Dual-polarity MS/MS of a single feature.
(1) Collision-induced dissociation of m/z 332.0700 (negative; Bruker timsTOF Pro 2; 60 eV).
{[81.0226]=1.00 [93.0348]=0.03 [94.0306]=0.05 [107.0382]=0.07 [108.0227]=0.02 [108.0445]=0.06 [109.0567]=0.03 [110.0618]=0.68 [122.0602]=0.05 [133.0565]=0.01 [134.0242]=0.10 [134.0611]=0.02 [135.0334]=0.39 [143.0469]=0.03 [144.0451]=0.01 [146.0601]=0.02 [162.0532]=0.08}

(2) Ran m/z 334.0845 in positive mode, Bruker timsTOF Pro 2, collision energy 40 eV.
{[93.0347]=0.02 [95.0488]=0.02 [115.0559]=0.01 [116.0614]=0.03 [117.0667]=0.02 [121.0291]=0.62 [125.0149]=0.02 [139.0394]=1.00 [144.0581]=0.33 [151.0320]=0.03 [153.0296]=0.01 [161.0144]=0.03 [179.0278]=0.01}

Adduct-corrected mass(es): 333.0773 from 332.0700 as [M-H]-; 333.0772 from 334.0845 as [M+H]+.
1. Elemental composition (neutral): C17H16ClNO4
2. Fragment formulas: from the [M-H]- precursor, 135.0334 C7H5NO2-; 134.0242 C7H4NO2-; 110.0618 C6H8NO-; 107.0382 C6H5NO-; 81.0226 C4H3NO-
3. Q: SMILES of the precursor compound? Cc1oc(CNC(=O)C2CC2c2cccc(Cl)c2)cc1C(=O)O
